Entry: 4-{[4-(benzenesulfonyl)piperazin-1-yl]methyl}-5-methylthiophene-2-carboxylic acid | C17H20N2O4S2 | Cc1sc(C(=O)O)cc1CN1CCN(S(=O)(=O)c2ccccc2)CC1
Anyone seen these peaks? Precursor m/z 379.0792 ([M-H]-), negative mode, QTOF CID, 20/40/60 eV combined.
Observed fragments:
64.9692   0.04 <HO2S->
109.0109   0.51 <C6H5S->
141.0012   0.91 <C6H5O2S->
156.0120   0.04 <C6H6NO2S->
225.0698   0.27 <C10H13N2O2S->
259.0581   0.20 <C10H15N2O2S2->
335.0884   1.00 <C16H19N2O2S2->
379.0791   0.08 <C17H19N2O4S2->
